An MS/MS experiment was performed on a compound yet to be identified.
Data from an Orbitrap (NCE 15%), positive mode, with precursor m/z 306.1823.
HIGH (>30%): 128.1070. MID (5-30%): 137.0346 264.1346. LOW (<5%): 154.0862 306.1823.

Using [M+H]+, the arithmetic 306.1823 - 1.0073 gives 305.1750 Da for M.
5 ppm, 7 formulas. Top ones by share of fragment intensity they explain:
C13H24FN3O4 -0.2 ppm, 75%
C9H23N9OS +1.3 ppm, 85%
C16H23N3O3 +3.5 ppm, 100%
A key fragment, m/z 137.0346, matches C6H5N2O2+ derived from C16H23N3O3 and has no counterpart in C9H23N9OS.
Taking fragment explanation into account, C16H23N3O3 ranks highest (+3.5 ppm; RDBE 7).
Peak-by-peak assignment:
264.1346 C13H18N3O3+, loss of propene (C3H6)
137.0346 C6H5N2O2+, loss of C10H19NO
128.1070 C7H14NO+, loss of C9H10N2O2
Output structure CC(C)Oc1ncccc1NC(=O)N1CCOCC2(CC2)C1, formula C16H23N3O3.
